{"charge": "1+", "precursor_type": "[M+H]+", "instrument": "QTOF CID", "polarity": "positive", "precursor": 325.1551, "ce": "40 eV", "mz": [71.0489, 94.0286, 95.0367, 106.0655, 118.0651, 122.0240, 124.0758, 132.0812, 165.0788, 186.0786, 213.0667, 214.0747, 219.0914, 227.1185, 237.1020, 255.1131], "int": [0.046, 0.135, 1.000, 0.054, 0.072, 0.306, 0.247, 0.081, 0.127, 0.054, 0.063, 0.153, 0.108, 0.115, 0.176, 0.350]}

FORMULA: C19H20N2O3
SMILES: C=CCN(C(=O)c1ccnc(OC2CCOC2)c1)c1ccccc1
